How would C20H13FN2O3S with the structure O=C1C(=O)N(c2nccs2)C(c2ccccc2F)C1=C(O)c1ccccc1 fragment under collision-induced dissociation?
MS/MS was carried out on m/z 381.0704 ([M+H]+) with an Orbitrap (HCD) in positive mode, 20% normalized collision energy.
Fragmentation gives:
mz <- c(105.0335, 185.0761, 235.0755, 239.0275, 253.0659, 271.0766, 317.0744, 333.0691, 335.0645, 353.0749, 361.0638, 363.0593, 381.0700)
ab <- c(26, 20, 6, 12, 100, 8, 2, 6, 23, 2, 9, 5, 65)
ann <- c(NA, NA, "C16H11O2+", "C13H7N2OS+", "C16H10FO2+", NA, "C19H13N2OS+", "C19H13N2O2S+", "C19H12FN2OS+", "C19H14FN2O2S+", "C20H13N2O3S+", "C20H12FN2O2S+", "C20H14FN2O3S+")
